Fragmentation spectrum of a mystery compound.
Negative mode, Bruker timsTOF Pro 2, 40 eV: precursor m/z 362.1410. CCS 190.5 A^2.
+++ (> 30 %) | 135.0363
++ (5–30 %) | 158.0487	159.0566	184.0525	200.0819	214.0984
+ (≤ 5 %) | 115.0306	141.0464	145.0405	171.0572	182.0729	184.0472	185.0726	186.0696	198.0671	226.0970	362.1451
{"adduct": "[M-H]-", "neutral_mass": "363.1495", "precursor_ion": "C20H17FN5O-", "formula": "C20H18FN5O", "rdbe": "14", "groups": "tertiary amine, aniline nitrogen, nitrile, benzene ring, piperazine, pyrimidine, aryl fluoride", "smiles": "N#Cc1ccc(N2CCN(Cc3nc4ccccc4c(=O)[nH]3)CC2)c(F)c1"}
